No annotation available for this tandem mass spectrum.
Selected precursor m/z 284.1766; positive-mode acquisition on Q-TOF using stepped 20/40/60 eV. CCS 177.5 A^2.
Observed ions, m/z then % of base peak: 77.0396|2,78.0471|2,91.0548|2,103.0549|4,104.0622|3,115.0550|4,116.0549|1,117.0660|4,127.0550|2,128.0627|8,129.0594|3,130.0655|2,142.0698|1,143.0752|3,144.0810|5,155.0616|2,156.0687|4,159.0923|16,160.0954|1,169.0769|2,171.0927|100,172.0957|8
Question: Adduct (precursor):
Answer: [M+H]+
Question: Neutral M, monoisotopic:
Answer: 283.1685
Question: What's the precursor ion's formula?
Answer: C17H22N3O+
Question: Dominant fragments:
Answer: 171.0927 C11H11N2+, 159.0923 C10H11N2+, 156.0687 C10H8N2+, 144.0810 C10H10N+, 103.0549 C8H7+
Question: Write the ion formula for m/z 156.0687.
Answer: C10H8N2+
Question: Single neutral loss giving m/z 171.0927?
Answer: C6H11NO
Question: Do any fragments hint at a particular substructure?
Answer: 91.0548 = benzyl/tropylium
Question: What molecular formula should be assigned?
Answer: C17H21N3O
Question: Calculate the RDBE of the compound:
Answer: 9
Question: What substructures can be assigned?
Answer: amide, benzene ring, pyrazole
Question: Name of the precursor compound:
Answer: 2-cyclopropyl-N-{[2-methyl-4-(1H-pyrazol-1-yl)phenyl]methyl}propanamide
Question: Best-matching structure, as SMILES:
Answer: Cc1cc(-n2cccn2)ccc1CNC(=O)C(C)C1CC1
